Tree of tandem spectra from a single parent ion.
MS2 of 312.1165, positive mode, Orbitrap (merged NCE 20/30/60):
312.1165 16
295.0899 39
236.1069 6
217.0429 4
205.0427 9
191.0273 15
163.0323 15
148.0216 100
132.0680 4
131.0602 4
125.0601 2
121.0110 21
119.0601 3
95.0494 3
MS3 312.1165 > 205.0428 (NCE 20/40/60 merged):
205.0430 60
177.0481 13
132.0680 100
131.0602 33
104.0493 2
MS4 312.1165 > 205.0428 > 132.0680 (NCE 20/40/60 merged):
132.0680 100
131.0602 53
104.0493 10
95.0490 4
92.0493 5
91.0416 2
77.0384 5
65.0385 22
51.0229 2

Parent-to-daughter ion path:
C17H18N3OS+ -(C7H9N)-> C10H9N2OS+ -(C2HOS)-> C8H8N2+
What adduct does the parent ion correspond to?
[M+H]+
Provide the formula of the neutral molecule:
C17H17N3OS
Chemical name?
3-(3-methoxyphenyl)-5-phenyl-4,5-dihydro-1H-pyrazole-1-carbothioamide
2D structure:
COc1cccc(C2=NN(C(N)=S)C(c3ccccc3)C2)c1
